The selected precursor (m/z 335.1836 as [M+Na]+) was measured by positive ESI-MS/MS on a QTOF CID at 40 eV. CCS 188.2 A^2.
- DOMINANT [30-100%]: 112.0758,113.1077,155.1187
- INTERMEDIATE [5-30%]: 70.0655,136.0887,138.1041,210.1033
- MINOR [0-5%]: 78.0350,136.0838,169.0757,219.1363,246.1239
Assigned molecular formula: C18H24N4O. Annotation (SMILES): CC(c1ccccc1)N1CCC(NC(=O)C(C)n2ccnc2)C1.
